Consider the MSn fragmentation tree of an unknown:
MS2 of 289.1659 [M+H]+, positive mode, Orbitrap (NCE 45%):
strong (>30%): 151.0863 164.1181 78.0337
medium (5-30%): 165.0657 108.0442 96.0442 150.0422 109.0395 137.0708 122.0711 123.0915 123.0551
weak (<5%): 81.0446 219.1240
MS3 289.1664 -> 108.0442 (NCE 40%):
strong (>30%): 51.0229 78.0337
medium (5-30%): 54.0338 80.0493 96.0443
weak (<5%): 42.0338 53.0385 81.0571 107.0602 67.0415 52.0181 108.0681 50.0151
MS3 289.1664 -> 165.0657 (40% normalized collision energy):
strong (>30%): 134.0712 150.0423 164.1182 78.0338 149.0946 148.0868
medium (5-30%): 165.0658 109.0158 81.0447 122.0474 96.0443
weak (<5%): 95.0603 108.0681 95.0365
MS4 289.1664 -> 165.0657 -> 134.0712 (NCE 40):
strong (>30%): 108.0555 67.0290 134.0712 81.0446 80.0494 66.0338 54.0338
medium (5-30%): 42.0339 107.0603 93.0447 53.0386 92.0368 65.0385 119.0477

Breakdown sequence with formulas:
C15H21N4O2+ -(C9H15N3O)-> C6H6NO+
C15H21N4O2+ -(C7H12N2)-> C8H9N2O2+
formula: C15H20N4O2
smiles: c1(C(=O)N(C)c2ncccc2OC)cc(C(C)C)nn1C
